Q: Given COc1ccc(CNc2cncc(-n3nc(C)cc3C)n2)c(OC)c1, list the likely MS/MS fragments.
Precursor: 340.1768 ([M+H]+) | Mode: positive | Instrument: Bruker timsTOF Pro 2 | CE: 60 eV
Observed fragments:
65.0385 5
77.0386 31 C6H5+
78.0461 19 C6H6+
91.0546 72 C7H7+
106.0417 11 C5H4N3+
121.0653 100 C8H9O+
151.0756 16 C9H11O2+
